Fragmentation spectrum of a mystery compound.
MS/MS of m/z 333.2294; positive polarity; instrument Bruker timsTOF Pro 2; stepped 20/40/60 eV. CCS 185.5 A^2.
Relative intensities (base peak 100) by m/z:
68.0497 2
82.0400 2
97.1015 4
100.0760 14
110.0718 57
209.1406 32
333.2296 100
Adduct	[M+H]+
Fragments	209.1406 C10H17N4O+, 110.0718 C5H8N3+, 100.0760 C5H10NO+, 97.1015 C7H13+
Formula	C18H28N4O2
Smiles	C1CCCC(C(=O)N2CC(OC)CC2c2nnc3n2CCC3)CC1
